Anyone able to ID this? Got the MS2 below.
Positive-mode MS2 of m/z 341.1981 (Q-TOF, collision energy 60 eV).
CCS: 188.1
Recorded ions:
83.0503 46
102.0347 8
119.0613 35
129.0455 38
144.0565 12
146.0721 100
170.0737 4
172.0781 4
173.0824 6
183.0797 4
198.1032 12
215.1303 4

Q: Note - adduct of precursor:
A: [M+H]+
Q: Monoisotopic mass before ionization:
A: 340.1899
Q: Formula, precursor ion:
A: C19H25N4O2+
Q: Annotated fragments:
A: 146.0721 C8H8N3+; 129.0455 C8H5N2+; 83.0503 C5H7O+
Q: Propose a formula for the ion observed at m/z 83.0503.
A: C5H7O+
Q: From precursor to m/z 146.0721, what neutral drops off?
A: C11H17NO2
Q: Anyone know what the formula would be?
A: C19H24N4O2
Q: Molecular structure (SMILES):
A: n1c(NC(=O)CC2CCOCC2)c(N2CCCC2)nc2ccccc12
Q: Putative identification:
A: 2-(oxan-4-yl)-N-[3-(pyrrolidin-1-yl)quinoxalin-2-yl]acetamide
